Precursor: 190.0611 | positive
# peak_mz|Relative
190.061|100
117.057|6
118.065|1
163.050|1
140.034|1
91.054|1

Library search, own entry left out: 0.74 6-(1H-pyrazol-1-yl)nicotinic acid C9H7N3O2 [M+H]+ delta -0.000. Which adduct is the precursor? [M+H]+. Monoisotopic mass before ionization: 189.0538. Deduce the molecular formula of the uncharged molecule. C9H7N3O2. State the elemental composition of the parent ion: C9H8N3O2+. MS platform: Orbitrap ID-X. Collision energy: NCE 20%.
